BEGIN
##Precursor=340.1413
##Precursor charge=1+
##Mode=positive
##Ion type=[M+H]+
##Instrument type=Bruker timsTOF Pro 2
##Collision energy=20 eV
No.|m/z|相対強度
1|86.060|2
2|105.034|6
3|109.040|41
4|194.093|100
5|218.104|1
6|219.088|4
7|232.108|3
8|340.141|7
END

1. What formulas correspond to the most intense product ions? 232.108 C12H14N3O2+; 194.093 C9H12N3O2+; 109.040 C5H5N2O+
2. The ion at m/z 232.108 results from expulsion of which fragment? C5H4N2O
3. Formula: C17H17N5O3
4. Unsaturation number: 12
5. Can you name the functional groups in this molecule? amide, benzene ring, morpholine, pyrazole
6. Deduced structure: Cc1cc(C(=O)N2CCOCC2c2noc(-c3ccccc3)n2)[nH]n1
